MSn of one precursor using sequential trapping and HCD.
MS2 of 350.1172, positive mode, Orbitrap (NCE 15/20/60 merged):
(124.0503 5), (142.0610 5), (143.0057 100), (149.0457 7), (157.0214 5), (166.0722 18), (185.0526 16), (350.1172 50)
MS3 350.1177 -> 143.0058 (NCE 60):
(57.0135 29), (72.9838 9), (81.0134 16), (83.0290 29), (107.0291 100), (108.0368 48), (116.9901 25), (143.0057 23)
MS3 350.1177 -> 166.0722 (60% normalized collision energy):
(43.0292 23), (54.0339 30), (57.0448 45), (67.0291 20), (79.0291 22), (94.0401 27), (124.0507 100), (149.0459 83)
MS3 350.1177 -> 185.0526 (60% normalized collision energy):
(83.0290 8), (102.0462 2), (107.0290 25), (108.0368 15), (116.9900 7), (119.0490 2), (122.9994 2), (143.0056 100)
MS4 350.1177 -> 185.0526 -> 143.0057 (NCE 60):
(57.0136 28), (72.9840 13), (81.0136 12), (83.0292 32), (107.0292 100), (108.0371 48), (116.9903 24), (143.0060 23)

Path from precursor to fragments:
C16H18ClFN5O+ -(C9H13N5O)-> C7H5ClF+
C16H18ClFN5O+ -(C10H10ClF)-> C6H8N5O+
C16H18ClFN5O+ -(C6H7N5O)-> C10H11ClF+ -(C3H6)-> C7H5ClF+
adduct	[M+H]+
formula	C16H17ClFN5O
smiles	CC(C)C(Nc1nc2c(cnn2C)c(=O)[nH]1)c1ccc(Cl)cc1F
